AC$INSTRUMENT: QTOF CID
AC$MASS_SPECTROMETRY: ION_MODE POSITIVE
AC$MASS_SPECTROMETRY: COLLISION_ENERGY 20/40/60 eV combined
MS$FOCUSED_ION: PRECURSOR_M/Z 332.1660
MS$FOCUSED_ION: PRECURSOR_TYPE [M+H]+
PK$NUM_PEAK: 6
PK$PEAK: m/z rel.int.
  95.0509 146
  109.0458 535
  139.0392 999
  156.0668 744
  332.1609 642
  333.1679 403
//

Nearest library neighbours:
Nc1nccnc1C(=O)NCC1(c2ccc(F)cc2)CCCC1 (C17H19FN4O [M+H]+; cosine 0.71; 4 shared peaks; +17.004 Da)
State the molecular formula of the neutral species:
C19H22FNO3
Diagnostic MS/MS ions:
109.0458 = fluorobenzyl
Rings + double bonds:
9
What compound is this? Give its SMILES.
Fc1ccc(C2CCC(NC(=O)c3cc(CO)c(C)o3)CC2)cc1
